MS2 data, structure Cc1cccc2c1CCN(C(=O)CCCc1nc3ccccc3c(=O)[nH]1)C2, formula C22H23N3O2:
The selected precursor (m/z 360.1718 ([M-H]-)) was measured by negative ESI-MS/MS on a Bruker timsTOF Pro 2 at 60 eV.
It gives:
Big peaks, above 30% of base peak: 159.056 [C9H7N2O-] | Mid-size peaks, 5-30%: 141.045 [C9H5N2-], 171.056 [C10H7N2O-] | Small peaks, below 5%: 117.045 [C7H5N2-]
Collision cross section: 190.5
